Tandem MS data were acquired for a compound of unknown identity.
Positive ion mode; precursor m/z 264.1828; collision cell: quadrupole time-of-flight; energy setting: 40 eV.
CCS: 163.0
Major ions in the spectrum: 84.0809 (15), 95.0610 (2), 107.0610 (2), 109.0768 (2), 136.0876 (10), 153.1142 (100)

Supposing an [M+H]+ ion, M works out to 264.1828 - 1.0073 = 263.1755 Da.
Only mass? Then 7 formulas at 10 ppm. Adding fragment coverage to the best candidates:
C10H22FN5O2 -0.9 ppm, 100%
C11H26N3O2P -2.8 ppm, 87%
C13H21N5O +3.5 ppm, 100%
C13H29NS2 +5.2 ppm, 12%
C12H25NO5 +8.6 ppm, 12%
Parsimony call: C13H21N5O (+3.5 ppm, RDBE 6) beats C10H22FN5O2, which covers the fragments equally but needs more heteroatom kinds.
How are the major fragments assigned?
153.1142 C7H13N4+, loss of C6H9NO
136.0876 C7H10N3+, loss of C6H12N2O
84.0809 C5H10N+, loss of C8H12N4O
Assigned: 3-{[4-(dimethylamino)-6-methylpyrimidin-2-yl]amino}azepan-2-one / C13H21N5O / Cc1cc(N(C)C)nc(NC2CCCCNC2=O)n1
